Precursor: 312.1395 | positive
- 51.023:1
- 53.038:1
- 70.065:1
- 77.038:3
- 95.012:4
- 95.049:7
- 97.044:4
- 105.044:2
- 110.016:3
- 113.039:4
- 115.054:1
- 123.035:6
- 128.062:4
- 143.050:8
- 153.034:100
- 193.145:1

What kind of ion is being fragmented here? [M+H-H2O]+
Exact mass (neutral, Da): 329.1427
Formula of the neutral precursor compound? C19H20FNO3
Proposed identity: N-(2-cyclopropyl-2-hydroxy-2-phenylethyl)-3-fluoro-4-methoxybenzamide
In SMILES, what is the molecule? c1(C(O)(CNC(=O)c2ccc(OC)c(F)c2)C2CC2)ccccc1
Instrument: Orbitrap ID-X
CE: 60% (normalized)
